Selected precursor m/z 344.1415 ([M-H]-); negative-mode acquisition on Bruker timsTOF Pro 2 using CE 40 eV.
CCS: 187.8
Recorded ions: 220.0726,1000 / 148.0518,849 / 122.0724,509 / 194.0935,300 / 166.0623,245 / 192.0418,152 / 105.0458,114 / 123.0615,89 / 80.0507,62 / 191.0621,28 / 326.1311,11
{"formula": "C18H20FN3O3", "smiles": "CCOC(=O)c1[nH]nc(NC(=O)C(C)c2cccc(F)c2)c1C1CC1", "name": "ethyl 4-cyclopropyl-3-[2-(3-fluorophenyl)propanamido]-1H-pyrazole-5-carboxylate"}
